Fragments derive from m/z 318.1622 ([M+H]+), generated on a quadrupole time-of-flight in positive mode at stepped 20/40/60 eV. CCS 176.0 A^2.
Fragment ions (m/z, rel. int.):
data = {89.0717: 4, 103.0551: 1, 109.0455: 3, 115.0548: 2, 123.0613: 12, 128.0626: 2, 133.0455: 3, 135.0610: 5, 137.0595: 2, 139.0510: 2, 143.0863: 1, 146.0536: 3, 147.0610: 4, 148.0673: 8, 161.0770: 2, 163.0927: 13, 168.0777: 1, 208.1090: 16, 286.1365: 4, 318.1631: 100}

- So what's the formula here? C17H20FN3O2
- Please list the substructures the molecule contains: phenol; methoxy; aniline nitrogen; benzene ring; pyrrolidine; pyrimidine; aryl fluoride
- Best-matching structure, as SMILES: COCc1nc(O)cc(N2CCCC2c2ccc(F)cc2C)n1
